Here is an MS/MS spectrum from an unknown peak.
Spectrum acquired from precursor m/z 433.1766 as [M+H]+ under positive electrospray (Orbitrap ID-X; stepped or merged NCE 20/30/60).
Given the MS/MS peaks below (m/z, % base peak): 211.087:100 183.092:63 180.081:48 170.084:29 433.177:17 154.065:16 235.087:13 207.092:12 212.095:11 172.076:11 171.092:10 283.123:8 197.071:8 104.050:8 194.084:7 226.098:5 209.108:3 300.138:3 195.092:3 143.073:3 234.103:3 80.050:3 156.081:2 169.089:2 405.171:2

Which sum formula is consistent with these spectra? C26H20N6O
SMILES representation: O=C(Cn1nnc(-c2ccncc2)c1-c1ccccc1)Nc1ccc(-c2ccccc2)cn1
Proper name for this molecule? IWP-O1
